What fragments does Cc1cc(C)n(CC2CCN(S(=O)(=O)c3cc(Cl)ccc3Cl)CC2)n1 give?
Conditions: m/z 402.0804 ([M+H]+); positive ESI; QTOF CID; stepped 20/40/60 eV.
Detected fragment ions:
mz 96.081 | ab 19 | label C6H10N+ / mz 97.076 | ab 13 | label C5H9N2+ / mz 97.089 | ab 17 | label C6H11N+ / mz 144.961 | ab 41 | label C6H3Cl2+ / mz 172.967 | ab 13 / mz 208.923 | ab 25 | label C6H3Cl2O2S+ / mz 306.012 | ab 48 | label C12H14Cl2NO2S+ / mz 402.080 | ab 100 | label C17H22Cl2N3O2S+
CCS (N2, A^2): 185.2
